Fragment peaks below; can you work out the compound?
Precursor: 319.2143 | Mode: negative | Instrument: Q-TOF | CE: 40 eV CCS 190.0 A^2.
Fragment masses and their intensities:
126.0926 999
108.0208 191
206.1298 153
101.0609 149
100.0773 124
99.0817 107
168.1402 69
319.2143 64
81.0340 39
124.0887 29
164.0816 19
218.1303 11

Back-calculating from [M-H]-, 319.2143 + 1.0073 yields a neutral mass of 320.2216 Da.
Formula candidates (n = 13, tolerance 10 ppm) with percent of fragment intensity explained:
C17H28N4O2 +1.1 ppm, 100%
C15H33N2O3P -4.1 ppm, 99%
C16H33ClN2O2 -4.6 ppm, 97%
Rather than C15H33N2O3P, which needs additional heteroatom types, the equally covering C17H28N4O2 is selected (+1.1 ppm, RDBE 6).
Given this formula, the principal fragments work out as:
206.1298 C11H16N3O-, loss of C6H11NO
126.0926 C7H12NO-, loss of C10H15N3O
108.0208 C4H2N3O-, loss of C13H25NO
100.0773 C5H10NO-, loss of C12H17N3O
99.0817 C6H11O-, loss of C11H16N4O
Observed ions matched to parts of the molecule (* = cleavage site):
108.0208 *C(=O)Nc1cnn(*)c1
100.0773 *N(*)C(=O)C(C)(C)C
Verdict: 1-(2,2-dimethylpropanoyl)-N-[1-(propan-2-yl)-1H-pyrazol-4-yl]piperidine-3-carboxamide, formula C17H28N4O2, SMILES CC(C)n1cc(NC(=O)C2CCCN(C(=O)C(C)(C)C)C2)cn1.
